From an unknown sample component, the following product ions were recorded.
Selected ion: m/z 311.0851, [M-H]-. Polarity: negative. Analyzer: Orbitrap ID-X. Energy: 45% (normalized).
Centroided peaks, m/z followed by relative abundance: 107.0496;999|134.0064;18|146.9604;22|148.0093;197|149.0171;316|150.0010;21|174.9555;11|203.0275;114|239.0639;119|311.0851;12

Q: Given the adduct [M-H]-, what is the neutral mass? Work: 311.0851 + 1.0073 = 312.0924 Da.
Mass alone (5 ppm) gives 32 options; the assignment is C17H16N2O2S, error -2.8 ppm, RDBE 11.
Assign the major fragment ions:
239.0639 C14H11N2S-, loss of C3H4O2
203.0275 C10H7N2OS-, loss of C7H8O
149.0171 C7H5N2S-, loss of C10H10O2
148.0093 C7H4N2S-, loss of C10H11O2
107.0496 C7H7O-, loss of C10H8N2OS
Fragment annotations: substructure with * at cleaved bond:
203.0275 *C(C)C(=O)Nc1nc2ccccc2s1
149.0171 *Nc1nc2ccccc2s1
148.0093 *Nc1nc2ccccc2s1
107.0496 *Oc1ccccc1C
Identified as Cc1ccccc1OC(C)C(=O)Nc1nc2ccccc2s1 (molecular formula C17H16N2O2S).
